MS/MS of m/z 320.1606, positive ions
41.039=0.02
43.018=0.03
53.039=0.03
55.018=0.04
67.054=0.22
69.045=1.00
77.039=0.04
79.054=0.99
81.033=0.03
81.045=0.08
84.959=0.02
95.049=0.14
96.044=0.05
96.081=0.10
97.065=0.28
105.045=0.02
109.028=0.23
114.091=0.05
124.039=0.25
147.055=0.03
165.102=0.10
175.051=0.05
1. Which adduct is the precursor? [M+H]+
2. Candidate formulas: C16H21N3O4 (+0.4 ppm), C14H23F2N3OS (+1.0 ppm), C16H27ClFNS (-1.1 ppm), C13H25ClF3NO2 (+2.3 ppm); 17 CHNOPSFCl formulas within 5 ppm
3. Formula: C16H21N3O4
4. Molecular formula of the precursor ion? C16H22N3O4+
5. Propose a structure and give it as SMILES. COCc1ccoc1C(=O)NC1CC(Cn2cccn2)CC1O
6. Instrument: Orbitrap ID-X
7. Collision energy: NCE 60%
